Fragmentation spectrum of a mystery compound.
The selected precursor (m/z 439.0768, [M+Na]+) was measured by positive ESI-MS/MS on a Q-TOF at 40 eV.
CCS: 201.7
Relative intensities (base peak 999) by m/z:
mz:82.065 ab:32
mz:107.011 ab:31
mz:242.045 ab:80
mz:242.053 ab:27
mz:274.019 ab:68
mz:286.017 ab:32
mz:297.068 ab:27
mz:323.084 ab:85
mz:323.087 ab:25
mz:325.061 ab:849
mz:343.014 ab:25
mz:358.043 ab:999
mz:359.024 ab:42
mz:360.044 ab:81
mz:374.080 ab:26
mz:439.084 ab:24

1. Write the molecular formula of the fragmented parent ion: C20H20N2NaO4S2+
2. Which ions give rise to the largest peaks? 358.043 C17H14N2O3S2+, 107.011 C4H4NaO2+
3. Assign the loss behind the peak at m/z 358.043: C3H6NaO
4. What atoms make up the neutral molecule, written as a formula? C20H20N2O4S2
5. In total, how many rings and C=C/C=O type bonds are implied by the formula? 12
6. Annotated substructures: lactone; thioether; furan; thiophene; pyrimidine
7. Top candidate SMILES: CC1CCc2c(sc3nc(SC4CCOC4=O)n(Cc4ccco4)c(=O)c23)C1
